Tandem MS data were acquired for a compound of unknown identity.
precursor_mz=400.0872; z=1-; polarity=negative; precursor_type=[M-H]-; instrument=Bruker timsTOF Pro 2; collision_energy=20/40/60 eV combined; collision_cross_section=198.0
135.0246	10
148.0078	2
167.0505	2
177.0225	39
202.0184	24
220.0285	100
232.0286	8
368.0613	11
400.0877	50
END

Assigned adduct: [M-H]-. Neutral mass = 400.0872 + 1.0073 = 401.0945 Da.
formula_candidates=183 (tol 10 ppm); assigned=C20H17ClFN3O3; error=+0.6 ppm; rdbe=13
Key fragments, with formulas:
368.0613 C19H12ClFN3O2-, loss of methanol (CH4O)
232.0286 C11H7ClN3O-, loss of C9H9FO2
220.0285 C10H7ClN3O-, loss of C10H9FO2
177.0225 C9H6ClN2-, loss of C11H10FNO3
135.0246 C8H4FO-, loss of C12H12ClN3O2
Annotated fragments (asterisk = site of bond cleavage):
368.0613 *C(=O)C(CNC(=O)c1c[nH]nc1-c1ccc(Cl)cc1)c1ccc(F)cc1
232.0286 *CNC(=O)c1c[nH]nc1-c1ccc(Cl)cc1
220.0285 *NC(=O)c1c[nH]nc1-c1ccc(Cl)cc1
177.0225 *c1c[nH]nc1-c1ccc(Cl)cc1
Compound: COC(=O)C(CNC(=O)c1c[nH]nc1-c1ccc(Cl)cc1)c1ccc(F)cc1; Formula: C20H17ClFN3O3
